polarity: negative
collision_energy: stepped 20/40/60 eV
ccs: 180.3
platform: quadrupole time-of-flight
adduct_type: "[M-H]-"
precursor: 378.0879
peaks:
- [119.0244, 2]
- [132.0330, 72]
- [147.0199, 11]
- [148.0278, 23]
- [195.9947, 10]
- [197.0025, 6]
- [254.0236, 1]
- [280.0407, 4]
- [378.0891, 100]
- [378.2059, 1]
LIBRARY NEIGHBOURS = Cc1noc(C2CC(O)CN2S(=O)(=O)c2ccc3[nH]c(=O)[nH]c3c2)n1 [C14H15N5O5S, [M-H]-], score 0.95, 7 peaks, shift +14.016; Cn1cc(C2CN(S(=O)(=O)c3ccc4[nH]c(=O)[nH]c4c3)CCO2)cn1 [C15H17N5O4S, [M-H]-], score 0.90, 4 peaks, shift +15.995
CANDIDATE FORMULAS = C15H17N5O5S (+0.4 ppm), C12H21ClF3N3O3S (+2.0 ppm), C12H24ClFNO7P (-2.9 ppm), C11H24F2N3O3PS2 (-3.4 ppm), C10H21ClF2N5O4P (-9.5 ppm); 141 CHNOPSFCl formulas within 10 ppm
FORMULA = C15H17N5O5S
FRAGMENTS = 280.0407 C11H10N3O4S-; 197.0025 C7H5N2O3S-; 147.0199 C7H3N2O2-
SMILES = O=c1[nH]c2ccc(S(=O)(=O)N3CC(O)CC3c3nc(CC)no3)cc2[nH]1
